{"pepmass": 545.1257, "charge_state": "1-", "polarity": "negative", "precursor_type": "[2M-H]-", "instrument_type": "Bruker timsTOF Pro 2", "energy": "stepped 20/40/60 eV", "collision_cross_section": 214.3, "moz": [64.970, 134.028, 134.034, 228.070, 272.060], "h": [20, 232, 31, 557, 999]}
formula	C11H15NO5S
fragments	272.060 C11H14NO5S-; 228.070 C10H14NO3S-; 134.028 C4H8NO2S-
smiles	Cc1cc(S(=O)(=O)N2CCC(C(=O)O)C2)c(C)o1
name	1-[(2,5-dimethylfuran-3-yl)sulfonyl]pyrrolidine-3-carboxylic acid
